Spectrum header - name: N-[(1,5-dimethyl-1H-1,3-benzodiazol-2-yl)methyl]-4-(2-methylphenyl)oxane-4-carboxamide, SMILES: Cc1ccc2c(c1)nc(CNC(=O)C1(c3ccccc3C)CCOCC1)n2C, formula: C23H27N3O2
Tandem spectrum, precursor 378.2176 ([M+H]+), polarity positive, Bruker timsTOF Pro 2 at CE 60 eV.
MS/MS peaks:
mz = 79.055 | int = 7 | id = C6H7+
mz = 91.055 | int = 36 | id = C7H7+
mz = 105.070 | int = 66 | id = C8H9+
mz = 115.055 | int = 31 | id = C9H7+
mz = 117.070 | int = 68 | id = C9H9+
mz = 119.086 | int = 36 | id = C9H11+
mz = 129.070 | int = 14 | id = C10H9+
mz = 130.078 | int = 15 | id = C10H10+
mz = 131.086 | int = 33 | id = C10H11+
mz = 141.070 | int = 10 | id = C11H9+
mz = 142.077 | int = 35 | id = C11H10+
mz = 144.068 | int = 7 | id = C9H8N2+
mz = 145.101 | int = 18 | id = C11H13+
mz = 157.102 | int = 7 | id = C12H13+
mz = 159.092 | int = 100 | id = C10H11N2+
